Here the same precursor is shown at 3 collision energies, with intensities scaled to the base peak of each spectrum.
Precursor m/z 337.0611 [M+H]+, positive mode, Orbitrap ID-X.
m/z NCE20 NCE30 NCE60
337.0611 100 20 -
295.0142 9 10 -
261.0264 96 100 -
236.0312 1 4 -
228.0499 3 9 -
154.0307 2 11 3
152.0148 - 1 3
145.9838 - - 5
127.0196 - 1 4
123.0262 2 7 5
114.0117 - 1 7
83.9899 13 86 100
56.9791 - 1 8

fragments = 295.0142 C11H11N4S3+, 261.0264 C11H9N4S2+, 154.0307 C5H6N4S+
formula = C14H16N4S3
smiles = c1(CSc2ccccc2)nn2c(CSC(C)C)nnc2s1
